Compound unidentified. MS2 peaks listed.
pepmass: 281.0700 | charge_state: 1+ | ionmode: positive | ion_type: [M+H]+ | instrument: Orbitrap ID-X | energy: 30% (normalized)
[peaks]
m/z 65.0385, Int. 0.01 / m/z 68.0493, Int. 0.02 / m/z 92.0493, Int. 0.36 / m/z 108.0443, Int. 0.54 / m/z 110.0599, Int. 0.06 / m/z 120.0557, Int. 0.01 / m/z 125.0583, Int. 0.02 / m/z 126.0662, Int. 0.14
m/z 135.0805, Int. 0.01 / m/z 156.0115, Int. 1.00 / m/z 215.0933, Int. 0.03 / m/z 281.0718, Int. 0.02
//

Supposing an [M+H]+ ion, M works out to 281.0700 - 1.0073 = 280.0627 Da.
Accurate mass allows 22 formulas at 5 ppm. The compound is C11H12N4O3S (-1.0 ppm, 8 rings plus double bonds).
Peak-by-peak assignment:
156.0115 C6H6NO2S+, loss of C5H7N3O
126.0662 C5H8N3O+, loss of C6H5NO2S
92.0493 C6H6N+, loss of C5H7N3O3S
This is Sulfalene (C11H12N4O3S): COc1nccnc1NS(=O)(=O)c1ccc(N)cc1
